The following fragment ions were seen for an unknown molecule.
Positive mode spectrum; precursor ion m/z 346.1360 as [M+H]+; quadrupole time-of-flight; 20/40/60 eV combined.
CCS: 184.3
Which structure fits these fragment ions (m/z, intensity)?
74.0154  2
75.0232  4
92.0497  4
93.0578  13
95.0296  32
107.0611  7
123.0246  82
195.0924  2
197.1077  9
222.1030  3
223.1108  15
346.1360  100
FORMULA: C21H16FN3O
GROUPS: amide, benzene ring, pyridine, imidazole, aryl fluoride
SMILES: Cc1cccn2c(NC(=O)c3ccc(F)cc3)c(-c3ccccc3)nc12
